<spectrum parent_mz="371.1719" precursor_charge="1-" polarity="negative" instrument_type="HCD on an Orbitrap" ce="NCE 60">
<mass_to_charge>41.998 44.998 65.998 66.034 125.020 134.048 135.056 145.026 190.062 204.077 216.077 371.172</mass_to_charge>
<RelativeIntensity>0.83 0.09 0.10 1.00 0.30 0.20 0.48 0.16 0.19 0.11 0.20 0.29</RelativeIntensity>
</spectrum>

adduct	[M-H]-
neutral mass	372.1798
formula	C19H24N4O4
precursor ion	C19H23N4O4-
diagnostic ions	41.998 = cyanate
smiles	c1(C2CC2)nc(C(=O)N2CC3COCC3(C(=O)N3CCCC3)C2)cc(=O)[nH]1
